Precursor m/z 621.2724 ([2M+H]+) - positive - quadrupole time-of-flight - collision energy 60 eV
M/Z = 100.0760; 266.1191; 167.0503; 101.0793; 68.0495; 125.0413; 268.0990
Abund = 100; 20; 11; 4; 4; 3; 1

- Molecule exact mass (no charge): 310.1329
- Formula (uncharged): C15H19FN2O4
- What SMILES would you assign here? COC1CC(C(N)=O)N(C(=O)CCOc2ccccc2F)C1
